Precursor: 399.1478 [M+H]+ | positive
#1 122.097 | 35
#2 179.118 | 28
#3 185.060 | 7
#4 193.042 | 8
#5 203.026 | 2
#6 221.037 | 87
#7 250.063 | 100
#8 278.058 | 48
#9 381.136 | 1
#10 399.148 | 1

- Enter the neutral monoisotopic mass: 398.1397
- Which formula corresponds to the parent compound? C22H23ClN2O3
- Which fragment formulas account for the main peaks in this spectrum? 278.058 C14H13ClNO3+; 250.063 C13H13ClNO2+; 221.037 C12H10ClO2+; 193.042 C11H10ClO+; 185.060 C12H9O2+; 179.118 C10H15N2O+; 122.097 C8H12N+
- Predicted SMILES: Cc1cccc(C)c1NC(=O)CNC(=O)C1CC12CCOc1ccc(Cl)cc12
- Instrument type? Bruker timsTOF Pro 2
- Collision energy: 20 eV
- Collision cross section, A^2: 202.6
